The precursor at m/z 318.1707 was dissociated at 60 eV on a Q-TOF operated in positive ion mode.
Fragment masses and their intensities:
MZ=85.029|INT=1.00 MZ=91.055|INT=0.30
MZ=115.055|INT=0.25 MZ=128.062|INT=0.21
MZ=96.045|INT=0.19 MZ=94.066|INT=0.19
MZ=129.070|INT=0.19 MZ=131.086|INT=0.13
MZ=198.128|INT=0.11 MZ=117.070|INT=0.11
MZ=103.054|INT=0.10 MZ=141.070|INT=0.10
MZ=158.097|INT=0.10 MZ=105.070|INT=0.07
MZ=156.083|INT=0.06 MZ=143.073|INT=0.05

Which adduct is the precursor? [M+H]+. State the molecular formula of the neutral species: C18H23NO4. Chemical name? 1-(2-ethoxycyclopropanecarbonyl)-4-phenylpiperidine-4-carboxylic acid. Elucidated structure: CCOC1CC1C(=O)N1CCC(C(=O)O)(c2ccccc2)CC1.
